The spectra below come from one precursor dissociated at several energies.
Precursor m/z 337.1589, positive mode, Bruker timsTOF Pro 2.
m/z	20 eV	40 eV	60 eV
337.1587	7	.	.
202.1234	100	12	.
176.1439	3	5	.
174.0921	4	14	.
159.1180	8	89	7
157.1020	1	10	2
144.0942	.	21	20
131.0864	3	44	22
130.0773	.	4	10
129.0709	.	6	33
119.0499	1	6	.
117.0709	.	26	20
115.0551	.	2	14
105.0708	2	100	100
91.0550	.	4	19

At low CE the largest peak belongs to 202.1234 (C13H16NO+); by high CE, 105.0708 (C8H9+) is largest.
Adduct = [M+H]+
Fragments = 202.1234 C13H16NO+, 174.0921 C11H12NO+, 159.1180 C12H15+, 144.0942 C11H12+, 131.0864 C10H11+, 129.0709 C10H9+, 117.0709 C9H9+, 115.0551 C9H7+
Formula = C17H24N2O3S
Smiles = Cc1ccccc1C1CCN(C(=O)NC2CCS(=O)(=O)C2)CC1
